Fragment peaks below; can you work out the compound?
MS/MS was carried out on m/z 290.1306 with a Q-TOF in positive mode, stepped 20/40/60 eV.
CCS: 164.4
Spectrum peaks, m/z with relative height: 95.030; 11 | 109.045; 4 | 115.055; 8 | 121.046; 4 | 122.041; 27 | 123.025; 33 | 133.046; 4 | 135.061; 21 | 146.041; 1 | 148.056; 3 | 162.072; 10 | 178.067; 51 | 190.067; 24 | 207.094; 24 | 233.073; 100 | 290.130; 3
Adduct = [M+H]+
Neutral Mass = 289.1227
Precursor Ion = C15H17FN3O2+
Fragments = 233.073 C12H10FN2O2+, 207.094 C11H12FN2O+, 190.067 C11H9FNO+, 178.067 C10H9FNO+, 162.072 C10H9FN+, 109.045 C7H6F+, 95.030 C6H4F+
Diagnostic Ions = 109.045 = fluorobenzyl
Formula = C15H16FN3O2
Rdbe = 9
Groups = urea, benzene ring, aryl fluoride
Smiles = C=CCNC(=O)NCCc1coc(-c2ccc(F)cc2)n1
Name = 1-{2-[2-(4-fluorophenyl)-1,3-oxazol-4-yl]ethyl}-3-(prop-2-en-1-yl)urea
